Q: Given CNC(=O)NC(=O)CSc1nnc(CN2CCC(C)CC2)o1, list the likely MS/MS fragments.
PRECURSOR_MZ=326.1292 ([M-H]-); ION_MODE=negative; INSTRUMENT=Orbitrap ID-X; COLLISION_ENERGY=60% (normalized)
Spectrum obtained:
over 30%: 41.9980 [CNO-] 57.9751 [CNS-] 114.9965 [C3H3N2OS-]. 5 to 30%: 41.0141 [CHN2-].
